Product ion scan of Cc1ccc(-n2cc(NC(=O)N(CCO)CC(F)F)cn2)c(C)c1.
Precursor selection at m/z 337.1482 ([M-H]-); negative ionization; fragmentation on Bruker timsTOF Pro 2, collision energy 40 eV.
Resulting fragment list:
Product m/z int         ion
===================================
185.0715    1.00        C11H9N2O-
84.0456     0.46        C4H6NO-
184.1018    0.18
212.0824    0.15        C12H10N3O-
210.1016    0.11
270.1246    0.06        C15H16N3O2-
253.1107    0.05
171.0896    0.05        C6H11N4O2-
157.0764    0.05        C10H9N2-
226.0985    0.04        C13H12N3O-
144.0940    0.03
267.1272    0.03
144.0798    0.03
109.0428    0.03
144.0734    0.02
65.9998     0.02
130.0648    0.02
223.0967    0.02        C13H11N4-
Collision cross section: 185.4
